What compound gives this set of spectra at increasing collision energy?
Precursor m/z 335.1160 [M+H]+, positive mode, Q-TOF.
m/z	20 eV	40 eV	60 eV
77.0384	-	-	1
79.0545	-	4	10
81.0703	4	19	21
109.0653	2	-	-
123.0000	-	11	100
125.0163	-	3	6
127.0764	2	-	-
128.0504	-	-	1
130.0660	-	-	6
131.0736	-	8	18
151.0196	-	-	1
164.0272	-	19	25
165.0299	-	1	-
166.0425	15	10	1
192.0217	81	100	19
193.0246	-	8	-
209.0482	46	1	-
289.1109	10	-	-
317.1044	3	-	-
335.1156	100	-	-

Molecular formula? C17H19ClN2O3
Assigned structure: Cn1c(C(=O)NC2CCC(C(=O)O)CC2)c(Cl)c2ccccc21
Which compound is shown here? 4-(3-chloro-1-methyl-1H-indole-2-amido)cyclohexane-1-carboxylic acid
